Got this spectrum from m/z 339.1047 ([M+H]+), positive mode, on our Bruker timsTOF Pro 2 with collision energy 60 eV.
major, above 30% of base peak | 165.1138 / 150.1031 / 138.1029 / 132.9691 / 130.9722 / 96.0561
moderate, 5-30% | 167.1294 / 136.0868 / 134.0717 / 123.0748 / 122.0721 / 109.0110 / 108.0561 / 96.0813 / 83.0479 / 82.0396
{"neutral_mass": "338.0968", "precursor_ion": "C15H20ClN4OS+", "fragments": "165.1138 C8H13N4+; 150.1031 C8H12N3+; 138.1029 C7H12N3+; 130.9722 C5H4ClS+; 96.0561 C4H6N3+", "formula": "C15H19ClN4OS", "rdbe": "8", "groups": "amide; thiophene; aryl chloride", "smiles": "O=C(CCc1ccc(Cl)s1)NCc1nnc2n1CCCCC2"}
